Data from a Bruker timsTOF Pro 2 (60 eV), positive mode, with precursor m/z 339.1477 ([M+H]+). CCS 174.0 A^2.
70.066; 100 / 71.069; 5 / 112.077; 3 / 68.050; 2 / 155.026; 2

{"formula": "C17H23ClN2O3", "groups": "amide; benzene ring; pyrrolidine; aryl chloride", "smiles": "CCOc1ccc(Cl)cc1CCNC(=O)C1CCCN1C(C)=O"}
